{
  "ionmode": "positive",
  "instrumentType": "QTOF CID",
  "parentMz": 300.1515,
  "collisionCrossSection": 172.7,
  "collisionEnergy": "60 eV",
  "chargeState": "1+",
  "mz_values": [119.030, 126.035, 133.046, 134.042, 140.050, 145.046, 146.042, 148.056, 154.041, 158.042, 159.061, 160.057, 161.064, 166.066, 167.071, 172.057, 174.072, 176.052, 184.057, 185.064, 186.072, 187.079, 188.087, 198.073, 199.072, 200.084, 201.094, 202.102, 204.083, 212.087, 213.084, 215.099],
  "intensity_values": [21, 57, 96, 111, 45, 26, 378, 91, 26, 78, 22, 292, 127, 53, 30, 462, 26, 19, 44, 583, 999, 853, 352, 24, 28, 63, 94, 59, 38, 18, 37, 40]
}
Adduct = [M+H]+
Formula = C17H18FN3O
Smiles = c1cc(F)cc2c(C(=O)N3CCC(N)C3)cc(C3CC3)nc12
